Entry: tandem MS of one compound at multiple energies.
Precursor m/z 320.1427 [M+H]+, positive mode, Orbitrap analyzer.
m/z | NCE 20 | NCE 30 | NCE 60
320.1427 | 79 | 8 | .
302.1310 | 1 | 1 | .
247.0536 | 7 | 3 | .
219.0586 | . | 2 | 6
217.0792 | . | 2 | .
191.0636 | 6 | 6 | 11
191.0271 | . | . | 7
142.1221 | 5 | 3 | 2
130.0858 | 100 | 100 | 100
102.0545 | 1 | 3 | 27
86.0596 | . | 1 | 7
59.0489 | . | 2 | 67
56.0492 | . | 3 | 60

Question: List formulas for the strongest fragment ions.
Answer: 191.0636 C10H11N2S+, 130.0858 C6H12NO2+, 102.0545 C4H8NO2+, 59.0489 C3H7O+, 56.0492 C3H6N+
Question: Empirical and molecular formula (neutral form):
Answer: C16H21N3O2S
Question: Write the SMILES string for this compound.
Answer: CCOCC(=O)NCCn1nc(-c2cccs2)cc1C1CC1
